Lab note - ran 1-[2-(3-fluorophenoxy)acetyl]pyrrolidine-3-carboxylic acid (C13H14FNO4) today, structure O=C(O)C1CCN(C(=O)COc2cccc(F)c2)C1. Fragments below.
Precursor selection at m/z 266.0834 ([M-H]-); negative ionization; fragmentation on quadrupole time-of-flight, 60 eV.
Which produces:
mz	Relative	annotation
91.0186	225	C6H3O-
110.0405	133
111.0252	999	C6H4FO-
114.0564	33	C5H8NO2-
Ion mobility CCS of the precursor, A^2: 172.5
